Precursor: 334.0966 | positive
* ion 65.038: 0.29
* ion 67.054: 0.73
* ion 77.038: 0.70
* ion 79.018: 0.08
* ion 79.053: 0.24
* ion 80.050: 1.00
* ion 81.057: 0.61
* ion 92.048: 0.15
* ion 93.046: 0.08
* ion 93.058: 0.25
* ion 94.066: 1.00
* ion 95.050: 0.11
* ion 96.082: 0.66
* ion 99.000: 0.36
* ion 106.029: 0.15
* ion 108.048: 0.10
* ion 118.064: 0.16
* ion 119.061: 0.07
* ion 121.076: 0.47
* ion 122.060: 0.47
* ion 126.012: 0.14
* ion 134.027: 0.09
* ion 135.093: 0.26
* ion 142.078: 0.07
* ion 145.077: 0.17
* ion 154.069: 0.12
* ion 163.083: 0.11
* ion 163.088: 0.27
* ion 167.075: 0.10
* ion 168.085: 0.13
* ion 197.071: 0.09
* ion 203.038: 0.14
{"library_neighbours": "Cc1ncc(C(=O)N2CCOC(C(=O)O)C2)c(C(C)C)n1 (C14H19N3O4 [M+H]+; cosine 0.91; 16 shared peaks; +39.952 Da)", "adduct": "[M+H]+", "formula": "C16H16ClN3O3", "fragments": "121.076 C7H9N2+; 94.066 C6H8N+; 77.038 C6H5+", "smiles": "Cc1ncc(C(=O)Nc2ccc(Cl)c(C(=O)O)c2)c(C(C)C)n1", "instrument": "Bruker timsTOF Pro 2", "collision_energy": "60 eV", "ccs": "173.8"}
